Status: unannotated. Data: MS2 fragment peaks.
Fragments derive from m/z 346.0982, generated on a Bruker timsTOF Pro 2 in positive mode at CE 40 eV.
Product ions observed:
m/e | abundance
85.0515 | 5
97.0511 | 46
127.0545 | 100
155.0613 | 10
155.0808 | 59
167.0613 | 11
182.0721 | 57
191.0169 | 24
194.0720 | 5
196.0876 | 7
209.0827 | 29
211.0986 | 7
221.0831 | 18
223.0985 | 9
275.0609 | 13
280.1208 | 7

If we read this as [M+H]+, the neutral should be 346.0982 - 1.0073 = 345.0909 Da.
Of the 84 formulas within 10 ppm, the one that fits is C15H15N5O3S (+4.0 ppm, RDBE 11).
How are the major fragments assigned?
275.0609 C12H11N4O2S+, loss of C3H5NO
191.0169 C10H7O2S+, loss of C5H9N5O
127.0545 C10H7+, loss of C5H9N5O3S
97.0511 C3H5N4+, loss of C12H11NO3S
85.0515 C2H5N4+, loss of C13H11NO3S
Formula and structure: C15H15N5O3S; CNC(=O)Cn1cnc(NS(=O)(=O)c2ccc3ccccc3c2)n1
